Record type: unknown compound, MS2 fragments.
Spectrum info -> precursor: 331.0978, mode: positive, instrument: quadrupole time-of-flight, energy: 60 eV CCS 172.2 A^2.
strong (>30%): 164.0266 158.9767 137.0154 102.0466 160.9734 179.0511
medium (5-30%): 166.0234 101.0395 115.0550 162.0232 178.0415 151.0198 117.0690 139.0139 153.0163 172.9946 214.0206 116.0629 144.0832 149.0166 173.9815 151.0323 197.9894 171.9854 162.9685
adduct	[M+H]+
neutral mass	330.0902
precursor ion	C15H21Cl2N2O2+
fragments	178.0415 C10H9ClN+, 172.9946 C8H7Cl2+, 164.0266 C9H7ClN+, 162.0232 C10H7Cl+, 158.9767 C7H5Cl2+, 137.0154 C8H6Cl+, 102.0466 C8H6+, 101.0395 C8H5+
formula	C15H20Cl2N2O2
rdbe	6
groups	amide, tertiary amine, benzene ring, morpholine, aryl chloride
smiles	CN(C)C(=O)CCN1CCOC(c2ccc(Cl)c(Cl)c2)C1
